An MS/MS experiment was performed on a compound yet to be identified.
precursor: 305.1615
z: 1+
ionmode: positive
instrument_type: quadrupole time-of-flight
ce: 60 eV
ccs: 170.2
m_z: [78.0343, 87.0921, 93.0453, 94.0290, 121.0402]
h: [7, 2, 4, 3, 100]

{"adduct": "[M+H]+", "formula": "C15H20N4O3", "groups": "amide; urea; pyridine; piperazine", "smiles": "C1CN(C(=O)C2CCCO2)CCN1C(=O)Nc1cccnc1"}
